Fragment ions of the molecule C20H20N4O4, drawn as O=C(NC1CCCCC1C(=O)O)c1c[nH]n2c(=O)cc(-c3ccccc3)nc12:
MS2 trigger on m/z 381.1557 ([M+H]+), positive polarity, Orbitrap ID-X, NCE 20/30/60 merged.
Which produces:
81.0697/0.08 C6H9+
83.0854/0.02 C6H11+
98.0963/0.02 C6H12N+
109.0646/0.14 C7H9O+
126.0912/0.07 C7H12NO+
136.0141/0.09
144.1018/0.22 C7H14NO2+
155.0604/0.02
182.0715/0.51 C11H8N3+
237.0773/0.07 C13H9N4O+
238.0619/0.05 C13H8N3O2+
255.0878/0.03 C13H11N4O2+
256.0718/1.00
363.1451/0.12 C20H19N4O3+
381.1558/0.13 C20H21N4O4+
